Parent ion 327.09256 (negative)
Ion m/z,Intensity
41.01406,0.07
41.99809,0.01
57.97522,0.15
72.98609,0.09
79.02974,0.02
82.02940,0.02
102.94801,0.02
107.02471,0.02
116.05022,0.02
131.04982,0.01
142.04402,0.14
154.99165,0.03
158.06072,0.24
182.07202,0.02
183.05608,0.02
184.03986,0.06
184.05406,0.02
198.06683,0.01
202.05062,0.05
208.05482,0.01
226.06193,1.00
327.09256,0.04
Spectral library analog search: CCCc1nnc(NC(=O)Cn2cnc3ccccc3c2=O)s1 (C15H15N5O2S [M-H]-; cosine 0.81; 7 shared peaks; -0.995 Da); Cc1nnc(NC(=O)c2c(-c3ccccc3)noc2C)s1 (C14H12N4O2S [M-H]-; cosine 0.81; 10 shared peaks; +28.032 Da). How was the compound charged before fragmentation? [M-H]-. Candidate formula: C16H16N4O2S. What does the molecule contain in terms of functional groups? amide; benzene ring. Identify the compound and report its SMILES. Cc1onc(-c2ccccc2)c1C(=O)Nc1nnc(C(C)C)s1. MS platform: Orbitrap ID-X. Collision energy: NCE 45%.
